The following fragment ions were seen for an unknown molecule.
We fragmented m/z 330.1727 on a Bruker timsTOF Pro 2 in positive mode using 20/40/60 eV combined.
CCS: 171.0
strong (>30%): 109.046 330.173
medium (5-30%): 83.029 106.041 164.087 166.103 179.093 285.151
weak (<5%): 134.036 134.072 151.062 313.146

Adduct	[M+H]+
Precursor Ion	C17H21FN5O+
Fragments	313.146 C17H18FN4O+; 285.151 C16H18FN4+; 179.093 C8H11N4O+; 166.103 C10H13FN+; 164.087 C10H11FN+; 151.062 C6H7N4O+; 134.036 C6H4N3O+; 109.046 C7H6F+
Formula	C17H20FN5O
Name	6-{4-[(2-fluorophenyl)methyl]-1,4-diazepan-1-yl}pyrazine-2-carboxamide
Smiles	NC(=O)c1cncc(N2CCCN(Cc3ccccc3F)CC2)n1
